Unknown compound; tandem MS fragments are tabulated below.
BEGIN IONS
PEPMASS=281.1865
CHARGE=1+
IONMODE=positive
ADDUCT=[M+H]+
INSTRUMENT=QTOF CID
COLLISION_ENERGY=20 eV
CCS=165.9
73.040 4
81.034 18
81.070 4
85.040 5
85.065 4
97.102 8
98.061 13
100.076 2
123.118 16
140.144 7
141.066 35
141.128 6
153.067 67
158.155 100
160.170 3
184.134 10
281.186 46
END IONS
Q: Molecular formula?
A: C15H24N2O3
Q: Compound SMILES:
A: CC(C)(C)C1OCCC1CNC(=O)NCc1ccoc1
